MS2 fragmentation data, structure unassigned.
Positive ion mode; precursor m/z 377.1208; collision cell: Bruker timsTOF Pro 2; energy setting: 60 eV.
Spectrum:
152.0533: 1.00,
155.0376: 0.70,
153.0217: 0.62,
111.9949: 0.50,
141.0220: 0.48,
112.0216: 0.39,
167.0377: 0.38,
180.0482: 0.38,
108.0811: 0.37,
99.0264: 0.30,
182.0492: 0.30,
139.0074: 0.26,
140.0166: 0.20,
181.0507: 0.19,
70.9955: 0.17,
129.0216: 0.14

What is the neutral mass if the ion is [M+H]+? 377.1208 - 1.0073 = 376.1135 Da.
Of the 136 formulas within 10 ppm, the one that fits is C18H21ClN4OS (+2.8 ppm, RDBE 10).
Interpreting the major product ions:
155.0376 C7H8ClN2+, loss of C11H14N2OS
153.0217 C7H6ClN2+, loss of C11H16N2OS
152.0533 C8H10NS+, loss of C10H12ClN3O
141.0220 C6H6ClN2+, loss of C12H16N2OS
111.9949 C5H3ClN+, loss of C13H19N3OS
Annotation: s1c(CC2CC2)nc(C)c1C(=O)N1CCN(c2ncccc2Cl)CC1, C18H21ClN4OS
